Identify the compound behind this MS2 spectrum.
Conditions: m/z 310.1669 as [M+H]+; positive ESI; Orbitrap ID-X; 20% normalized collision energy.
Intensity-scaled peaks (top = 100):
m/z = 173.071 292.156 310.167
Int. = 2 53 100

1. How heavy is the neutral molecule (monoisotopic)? 309.1590
2. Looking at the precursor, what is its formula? C17H20N5O+
3. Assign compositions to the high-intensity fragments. 292.156 C17H18N5+
4. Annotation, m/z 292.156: C17H18N5+
5. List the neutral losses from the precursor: H2O (water) to 292.156
6. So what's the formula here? C17H19N5O
7. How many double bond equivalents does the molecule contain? 11
8. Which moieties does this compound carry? amide, aniline nitrogen, nitrile, benzene ring, pyrazole
9. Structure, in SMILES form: Cc1c(NC(=O)c2cc(C#N)cc(N(C)C)c2)n[nH]c1C1CC1
